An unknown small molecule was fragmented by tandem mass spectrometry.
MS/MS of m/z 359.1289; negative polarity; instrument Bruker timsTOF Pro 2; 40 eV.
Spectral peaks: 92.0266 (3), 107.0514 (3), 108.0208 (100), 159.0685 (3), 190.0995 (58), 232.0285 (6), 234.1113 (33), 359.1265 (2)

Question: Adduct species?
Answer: [M-H]-
Question: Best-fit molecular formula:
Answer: C18H21ClN4O2
Question: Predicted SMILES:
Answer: C12(CCOC1)CCN(C(=O)Nc1cnn(Cc3ccc(Cl)cc3)c1)C2
